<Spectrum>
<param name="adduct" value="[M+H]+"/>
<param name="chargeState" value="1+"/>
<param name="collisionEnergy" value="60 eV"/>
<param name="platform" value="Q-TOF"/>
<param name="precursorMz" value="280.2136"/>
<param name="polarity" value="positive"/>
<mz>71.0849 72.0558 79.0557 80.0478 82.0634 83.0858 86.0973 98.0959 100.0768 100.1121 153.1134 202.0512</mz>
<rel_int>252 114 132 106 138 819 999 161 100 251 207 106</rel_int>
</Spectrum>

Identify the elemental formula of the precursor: C14H26N5O+
Which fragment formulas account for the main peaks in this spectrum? 153.1134 C7H13N4+; 100.1121 C6H14N+; 86.0973 C5H12N+; 83.0858 C6H11+; 71.0849 C5H11+
Interpret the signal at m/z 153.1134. C7H13N4+
Empirical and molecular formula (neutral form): C14H25N5O
How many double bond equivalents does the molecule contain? 5
Which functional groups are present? amide
Suggested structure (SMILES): CCC(CC)NC(=O)Cn1nnnc1C1CCCCC1
Give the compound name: 2-(5-cyclohexyl-1H-1,2,3,4-tetrazol-1-yl)-N-(pentan-3-yl)acetamide
